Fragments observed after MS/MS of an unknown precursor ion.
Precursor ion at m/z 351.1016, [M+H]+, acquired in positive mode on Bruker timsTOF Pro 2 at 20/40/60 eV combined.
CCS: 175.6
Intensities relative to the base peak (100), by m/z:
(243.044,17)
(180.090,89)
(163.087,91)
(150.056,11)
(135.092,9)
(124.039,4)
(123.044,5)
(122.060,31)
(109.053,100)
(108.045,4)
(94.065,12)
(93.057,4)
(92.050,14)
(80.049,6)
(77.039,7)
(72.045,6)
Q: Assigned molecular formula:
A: C16H18N2O5S
Q: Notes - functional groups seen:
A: amide, phenol, aniline nitrogen, sulfonamide, benzene ring
Q: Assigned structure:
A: CNC(=O)COc1cccc(NS(=O)(=O)c2cc(C)ccc2O)c1
